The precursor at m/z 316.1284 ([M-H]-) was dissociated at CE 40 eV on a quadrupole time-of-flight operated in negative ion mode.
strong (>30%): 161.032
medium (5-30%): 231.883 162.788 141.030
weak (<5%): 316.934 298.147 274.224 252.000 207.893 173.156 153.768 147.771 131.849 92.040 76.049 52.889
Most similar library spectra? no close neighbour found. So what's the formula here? C14H18F3N3O2. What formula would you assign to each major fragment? 161.032 C6H4F3N2-. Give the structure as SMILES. O=C(NCC1CCCCC1O)Nc1ccc(C(F)(F)F)nc1.
